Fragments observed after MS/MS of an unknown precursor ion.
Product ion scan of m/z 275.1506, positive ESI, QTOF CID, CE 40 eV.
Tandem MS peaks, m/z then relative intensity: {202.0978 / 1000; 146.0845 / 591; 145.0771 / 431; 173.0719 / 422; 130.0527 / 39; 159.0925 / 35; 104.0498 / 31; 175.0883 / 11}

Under [M+H]+, neutral M equals 275.1506 - 1.0073 = 274.1433 Da.
Note: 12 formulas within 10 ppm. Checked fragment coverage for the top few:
C6H20ClFN8O +0.2 ppm, 56%
C14H18N4O2 +1.3 ppm, 100%
C9H19ClN8 +4.4 ppm, 17%
C9H18F4N4O +6.0 ppm, 56%
Unlike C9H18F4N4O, C14H18N4O2 can explain m/z 175.0883, namely as C10H11N2O+.
The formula C14H18N4O2 best accounts for the observed fragments, at +1.3 ppm and RDBE 8.
Sub-formulas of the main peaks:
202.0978 C11H12N3O+, loss of C3H7NO
173.0719 C10H9N2O+, loss of C4H10N2O
146.0845 C9H10N2+, loss of C5H9N2O2
145.0771 C9H9N2+, loss of C5H10N2O2
130.0527 C8H6N2+, loss of C6H13N2O2
Interpreted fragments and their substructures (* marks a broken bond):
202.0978 *CNC(=O)c1ccc2c(c1)nc(C)n2C
173.0719 *C(=O)c1ccc2c(c1)nc(C)n2C
146.0845 *c1ccc2c(c1)nc(C)n2C
145.0771 *c1ccc2c(c1)nc(C)n2C
The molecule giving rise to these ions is c1(C)nc2cc(C(=O)NCC(=O)N(C)C)ccc2n1C (C14H18N4O2).
